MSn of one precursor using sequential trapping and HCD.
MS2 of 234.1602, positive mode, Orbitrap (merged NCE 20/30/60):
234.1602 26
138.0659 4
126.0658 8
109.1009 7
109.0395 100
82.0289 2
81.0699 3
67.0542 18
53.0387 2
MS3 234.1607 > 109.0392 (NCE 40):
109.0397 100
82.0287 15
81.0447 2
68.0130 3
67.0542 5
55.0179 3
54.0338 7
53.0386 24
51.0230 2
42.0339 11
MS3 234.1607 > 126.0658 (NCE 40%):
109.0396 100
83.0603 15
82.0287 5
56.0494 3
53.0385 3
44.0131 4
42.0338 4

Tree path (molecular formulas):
C13H20N3O+ -(C8H15N)-> C5H5N2O+
C13H20N3O+ -(C8H12)-> C5H8N3O+
1. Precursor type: [M+H-H2O]+
2. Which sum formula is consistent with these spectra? C13H21N3O2
3. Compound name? N-[(1-hydroxycycloheptyl)methyl]-1-methyl-1H-pyrazole-4-carboxamide
4. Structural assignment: Cn1cc(C(=O)NCC2(O)CCCCCC2)cn1
